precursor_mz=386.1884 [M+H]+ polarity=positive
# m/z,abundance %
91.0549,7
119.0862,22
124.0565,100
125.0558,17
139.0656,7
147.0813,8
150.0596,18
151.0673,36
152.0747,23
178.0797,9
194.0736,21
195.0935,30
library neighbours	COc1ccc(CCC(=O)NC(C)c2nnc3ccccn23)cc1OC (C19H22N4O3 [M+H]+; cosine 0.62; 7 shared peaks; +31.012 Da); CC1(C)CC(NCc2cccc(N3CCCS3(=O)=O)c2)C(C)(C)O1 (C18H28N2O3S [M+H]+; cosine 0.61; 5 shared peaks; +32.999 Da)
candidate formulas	C21H24FN3O3 (+2.5 ppm), C29H23N (-5.0 ppm), C14H27N9S2 (-5.1 ppm), C19H23F4N3O (+8.8 ppm); 77 CHNOPSFCl formulas within 10 ppm
formula	C21H24FN3O3
precursor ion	C21H25FN3O3+
groups	amide, benzene ring, pyridine, morpholine, aryl fluoride
smiles	C1(C(=O)NCc2cnc(N3CCOCC3)c(F)c2)Cc2cc(C)c(C)cc2O1
instrument	Bruker timsTOF Pro 2
collision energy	60 eV
ccs	192.4
